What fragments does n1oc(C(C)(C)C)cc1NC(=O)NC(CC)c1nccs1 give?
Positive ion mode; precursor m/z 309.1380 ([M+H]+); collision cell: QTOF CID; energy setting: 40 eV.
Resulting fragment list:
peak | Product m/z | RA [%]
----- | ----- | -----
1 | 86.006 | 4
2 | 98.006 | 6
3 | 126.037 | 61
4 | 141.103 | 4
5 | 167.082 | 100
